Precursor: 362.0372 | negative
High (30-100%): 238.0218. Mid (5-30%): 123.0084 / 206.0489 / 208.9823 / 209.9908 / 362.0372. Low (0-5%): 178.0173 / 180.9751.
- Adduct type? [M-H]-
- Give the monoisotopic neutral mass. 363.0444
- Candidate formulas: C16H14ClN3O3S (+0.1 ppm), C12H4F3N9O2 (+1.3 ppm), C11H15Cl2N7OS (+2.5 ppm), C17H7ClFN7 (+2.6 ppm); 138 CHNOPSFCl formulas within 10 ppm
- Empirical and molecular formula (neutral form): C16H14ClN3O3S
- Which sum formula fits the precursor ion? C16H13ClN3O3S-
- Label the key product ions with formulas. 238.0218 C10H9ClN3S-, 209.9908 C8H5ClN3S-, 206.0489 C10H9ClN3-
- Deduced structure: c1(SCc2cc(=O)c(O)co2)nnc(-c2ccc(Cl)cc2)n1CC
- Instrument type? Bruker timsTOF Pro 2
- CE: 20/40/60 eV combined
- CCS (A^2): 185.6
